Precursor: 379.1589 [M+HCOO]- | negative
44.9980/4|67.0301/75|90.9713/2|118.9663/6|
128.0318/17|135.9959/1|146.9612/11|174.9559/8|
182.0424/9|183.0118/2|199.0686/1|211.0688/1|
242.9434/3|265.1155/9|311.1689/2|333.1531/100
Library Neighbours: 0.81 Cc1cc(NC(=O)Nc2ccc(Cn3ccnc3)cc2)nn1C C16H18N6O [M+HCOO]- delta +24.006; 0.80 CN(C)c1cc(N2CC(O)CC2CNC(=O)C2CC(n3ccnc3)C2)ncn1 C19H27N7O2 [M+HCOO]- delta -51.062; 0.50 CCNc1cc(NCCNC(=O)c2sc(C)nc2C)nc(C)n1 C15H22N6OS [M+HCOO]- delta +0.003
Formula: C17H20F2N4O
Fragments: 333.1531 C17H19F2N4O-, 128.0318 C6H4F2N-, 67.0301 C3H3N2-
Smiles: O=C(Nc1ccc(F)c(F)c1)C(C)N1CCCC(n2cccn2)C1
Instrument: Orbitrap ID-X, MSn scans merged into one pseudo-MS2
Collision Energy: stepped or merged NCE 15/20/40/60
